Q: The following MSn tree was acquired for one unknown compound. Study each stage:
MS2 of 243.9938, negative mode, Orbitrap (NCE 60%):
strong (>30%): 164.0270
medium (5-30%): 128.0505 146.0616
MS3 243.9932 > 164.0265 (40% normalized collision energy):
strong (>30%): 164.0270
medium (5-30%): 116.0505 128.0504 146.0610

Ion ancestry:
C10H8Cl2NO2- -(CHClO2)-> C9H7ClN-
Adduct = [M+Cl]-
Formula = C10H8ClNO2
Smiles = O=C(O)Cc1cc2cc(Cl)ccc2[nH]1
Name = 2-(5-chloro-1H-indol-2-yl)acetic acid
